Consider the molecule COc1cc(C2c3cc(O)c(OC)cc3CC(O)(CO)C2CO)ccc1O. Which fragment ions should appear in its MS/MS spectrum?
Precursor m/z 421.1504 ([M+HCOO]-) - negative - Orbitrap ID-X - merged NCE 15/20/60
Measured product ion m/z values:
{"peakList": [[375.1425, 100, "C20H23O7-"], [44.9979, 25], [241.0500, 13, "C14H9O4-"], [257.0811, 12, "C15H13O4-"], [203.0712, 9, "C12H11O3-"], [189.0555, 9, "C11H9O3-"], [256.0731, 8, "C15H12O4-"], [297.0756, 7, "C17H13O5-"], [109.0295, 6, "C6H5O2-"], [255.0656, 5, "C15H11O4-"], [108.0217, 5, "C6H4O2-"], [311.0915, 4, "C18H15O5-"]]}
